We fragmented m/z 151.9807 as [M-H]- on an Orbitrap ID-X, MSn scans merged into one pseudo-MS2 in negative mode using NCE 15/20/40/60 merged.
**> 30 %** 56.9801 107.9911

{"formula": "C6H3NO2S", "fragments": "107.9911 C5H2NS-", "neutral_losses": "CO2 (carbon dioxide) to 107.9911", "smiles": "N#Cc1csc(C(=O)O)c1"}
